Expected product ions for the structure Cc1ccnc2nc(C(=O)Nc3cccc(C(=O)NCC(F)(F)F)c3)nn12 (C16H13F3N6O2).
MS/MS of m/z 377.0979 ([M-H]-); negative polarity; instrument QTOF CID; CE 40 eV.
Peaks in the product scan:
peak_mz | Relative intensity % | Annotation
----- | ----- | -----
66.0106 | 17 | 
91.0308 | 28 | 
92.0265 | 3 | 
103.9953 | 8 | C3F2NO-
133.0523 | 100 | C6H5N4-
175.0309 | 20 | C9H4FN2O-
203.0260 | 3 | C10H4FN2O2-
223.0332 | 7 | C10H5F2N2O2-
243.0395 | 14 | C10H6F3N2O2-
CCS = 191.5
